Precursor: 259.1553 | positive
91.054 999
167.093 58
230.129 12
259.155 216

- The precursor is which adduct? [M+H]+
- State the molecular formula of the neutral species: C14H18N4O
- Annotate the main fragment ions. 167.093 C7H11N4O+; 91.054 C7H7+
- List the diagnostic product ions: 91.054 = benzyl/tropylium
- Anyone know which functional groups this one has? tertiary amine, benzene ring, piperidine
- Proposed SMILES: O=c1[nH]nc(C2CCCN(Cc3ccccc3)C2)[nH]1
- MS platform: Orbitrap ID-X
- Energy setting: NCE 30
